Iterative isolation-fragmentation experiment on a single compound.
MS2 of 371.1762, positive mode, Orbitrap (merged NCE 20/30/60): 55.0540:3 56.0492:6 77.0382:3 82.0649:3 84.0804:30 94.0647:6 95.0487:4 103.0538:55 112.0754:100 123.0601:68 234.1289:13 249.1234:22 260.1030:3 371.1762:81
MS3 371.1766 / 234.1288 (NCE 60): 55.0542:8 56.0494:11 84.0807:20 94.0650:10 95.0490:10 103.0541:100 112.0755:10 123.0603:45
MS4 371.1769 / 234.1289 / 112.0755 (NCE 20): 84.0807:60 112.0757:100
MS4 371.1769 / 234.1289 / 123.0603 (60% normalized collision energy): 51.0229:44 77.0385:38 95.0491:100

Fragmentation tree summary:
C21H24FN2O3+, minus C7H7NO2 gives C14H17FNO+, minus C8H7F gives C6H10NO+
C21H24FN2O3+, minus C7H7NO2 gives C14H17FNO+, minus C6H9NO gives C8H8F+
adduct: [M+H]+
formula: C21H23FN2O3
smiles: CC(c1ccccc1F)N1CCC(C(=O)Nc2ccc3c(c2)OCO3)CC1
